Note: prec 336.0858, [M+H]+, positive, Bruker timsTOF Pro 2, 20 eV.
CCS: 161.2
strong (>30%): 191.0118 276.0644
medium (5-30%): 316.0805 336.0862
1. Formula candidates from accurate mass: C14H13F4NO4 (+1.4 ppm), C14H16F3NO3S (-5.3 ppm), C8H16ClF2N5O5 (-6.8 ppm), C20H11F2NO2 (+8.2 ppm); 86 CHNOPSFCl formulas within 10 ppm
2. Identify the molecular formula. C14H13F4NO4
3. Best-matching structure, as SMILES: COC(=O)C1CN(C(=O)c2ccc(F)cc2C(F)(F)F)CCO1
